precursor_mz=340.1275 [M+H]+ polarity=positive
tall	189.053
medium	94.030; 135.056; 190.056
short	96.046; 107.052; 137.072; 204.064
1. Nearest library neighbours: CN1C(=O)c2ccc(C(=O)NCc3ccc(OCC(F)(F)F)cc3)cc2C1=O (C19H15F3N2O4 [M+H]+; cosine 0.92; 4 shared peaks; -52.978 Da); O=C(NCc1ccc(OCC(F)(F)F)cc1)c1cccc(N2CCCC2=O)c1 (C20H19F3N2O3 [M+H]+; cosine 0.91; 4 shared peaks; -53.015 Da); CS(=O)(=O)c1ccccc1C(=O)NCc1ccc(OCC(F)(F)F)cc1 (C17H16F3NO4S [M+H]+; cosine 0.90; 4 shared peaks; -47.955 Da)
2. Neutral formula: C16H16F3N3O2
3. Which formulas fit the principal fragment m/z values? 189.053 C9H8F3O+
4. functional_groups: amide, benzene ring, pyrimidine, trifluoromethyl
5. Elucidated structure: Cc1ncc(C(=O)NCc2ccc(OCC(F)(F)F)cc2)c(C)n1
6. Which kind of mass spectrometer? Bruker timsTOF Pro 2
7. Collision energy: 40 eV
8. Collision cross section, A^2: 176.0
